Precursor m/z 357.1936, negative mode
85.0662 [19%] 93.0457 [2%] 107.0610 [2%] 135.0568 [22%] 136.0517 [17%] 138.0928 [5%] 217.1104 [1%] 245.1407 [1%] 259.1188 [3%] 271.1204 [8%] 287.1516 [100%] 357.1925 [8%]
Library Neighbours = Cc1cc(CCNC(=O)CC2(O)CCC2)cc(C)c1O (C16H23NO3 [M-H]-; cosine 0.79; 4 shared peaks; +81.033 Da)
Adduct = [M-H]-
Neutral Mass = 358.2005
Formula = C19H26N4O3
Fragments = 287.1516 C15H19N4O2-, 135.0568 C7H7N2O-, 85.0662 C5H9O-
Rdbe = 9
Smiles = Cc1cnc(C(=O)N2CCC(NC(=O)CC3(O)CCC3)C23CCC3)cn1
Name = 2-(1-hydroxycyclobutyl)-N-[5-(5-methylpyrazine-2-carbonyl)-5-azaspiro[3.4]octan-8-yl]acetamide
Instrument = Bruker timsTOF Pro 2
Collision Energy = 20/40/60 eV combined
Ccs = 194.5
